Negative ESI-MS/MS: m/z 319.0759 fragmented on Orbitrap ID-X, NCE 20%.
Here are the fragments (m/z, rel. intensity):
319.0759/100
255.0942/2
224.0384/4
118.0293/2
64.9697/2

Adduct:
[M-H]-
What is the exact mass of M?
320.0831
So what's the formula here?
C15H16N2O4S
What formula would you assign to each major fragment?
224.0384 C10H10NO3S-
Structure, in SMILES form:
c1(S(=O)(=O)NCc2ccco2)ccc2c(c1)CCN2C(C)=O
